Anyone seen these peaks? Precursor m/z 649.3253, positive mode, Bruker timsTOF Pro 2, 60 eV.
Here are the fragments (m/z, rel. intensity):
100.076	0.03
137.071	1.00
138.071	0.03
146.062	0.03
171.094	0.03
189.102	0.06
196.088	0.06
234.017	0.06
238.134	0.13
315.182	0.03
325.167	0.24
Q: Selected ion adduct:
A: [2M+H]+
Q: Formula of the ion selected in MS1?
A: C36H41N8O4+
Q: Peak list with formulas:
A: 325.167 C18H21N4O2+, 238.134 C15H16N3+, 189.102 C11H13N2O+, 137.071 C7H9N2O+
Q: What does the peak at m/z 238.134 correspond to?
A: C15H16N3+
Q: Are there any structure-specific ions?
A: 100.076 = methylene-morpholinium
Q: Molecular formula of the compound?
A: C18H20N4O2
Q: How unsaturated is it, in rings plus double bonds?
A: 11
Q: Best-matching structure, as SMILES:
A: CC(C)c1[nH]ncc1C(=O)N1CCOC(c2cccc(C#N)c2)C1
Q: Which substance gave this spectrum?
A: 3-{4-[5-(propan-2-yl)-1H-pyrazole-4-carbonyl]morpholin-2-yl}benzonitrile
